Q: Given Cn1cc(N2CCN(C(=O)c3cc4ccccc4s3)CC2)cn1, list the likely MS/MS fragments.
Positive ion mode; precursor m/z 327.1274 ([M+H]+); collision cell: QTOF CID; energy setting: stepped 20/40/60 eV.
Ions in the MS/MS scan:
Peak m/z,INTENSITY,annotation
89.039,19,
133.012,25,C8H5S+
161.007,100,C9H5OS+
327.128,12,C17H19N4OS+
Collision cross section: 183.5
